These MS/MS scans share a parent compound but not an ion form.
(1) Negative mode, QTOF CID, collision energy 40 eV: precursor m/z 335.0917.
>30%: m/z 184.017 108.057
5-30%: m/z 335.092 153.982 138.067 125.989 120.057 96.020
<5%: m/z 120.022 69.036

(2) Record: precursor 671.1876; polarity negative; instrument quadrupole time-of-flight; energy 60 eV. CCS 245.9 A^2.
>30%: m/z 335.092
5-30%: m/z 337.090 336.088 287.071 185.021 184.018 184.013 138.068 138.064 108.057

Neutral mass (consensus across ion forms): 336.0990 from 335.0917 as [M-H]-, 336.0974 from 671.1876 as [2M-H]-
Which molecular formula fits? C15H17ClN4O3. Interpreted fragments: from the [2M-H]- precursor, 335.092 C15H16ClN4O3-, 108.057 C5H6N3-. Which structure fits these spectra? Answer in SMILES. COc1ccc(C(=O)NCC2CCOC2c2ncn[nH]2)cc1Cl.
